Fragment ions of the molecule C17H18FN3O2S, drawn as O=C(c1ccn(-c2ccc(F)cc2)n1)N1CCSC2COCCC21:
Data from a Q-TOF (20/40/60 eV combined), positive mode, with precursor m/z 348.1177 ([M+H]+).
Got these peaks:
strong (>30%): 189.047 [C10H6FN2O+]
medium (5-30%): 83.049 [C5H7O+] 134.041 160.044 [C6H10NO2S+] 348.118 [C17H19FN3O2S+]
weak (<5%): 107.030 141.046 161.051 [C9H6FN2+]
Collision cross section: 180.3
